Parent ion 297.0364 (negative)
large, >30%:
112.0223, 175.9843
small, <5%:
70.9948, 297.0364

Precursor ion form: [M-H]-
Which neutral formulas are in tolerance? C12H14N2O3S2 (-3.0 ppm), C14H9F3O4 (-5.4 ppm), C8H10N8OS2 (+6.0 ppm); 68 CHNOPSFCl formulas within 10 ppm
Formula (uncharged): C12H14N2O3S2
Annotate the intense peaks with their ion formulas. 175.9843 C5H6NO2S2-, 112.0223 C5H6NS-
Structural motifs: phenol; aniline nitrogen; sulfonamide; benzene ring; thiazole
Propose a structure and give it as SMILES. Cc1nc(C)c(S(=O)(=O)Nc2c(C)cccc2O)s1
MS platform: Bruker timsTOF Pro 2
Which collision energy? 20 eV
Collision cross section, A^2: 169.7
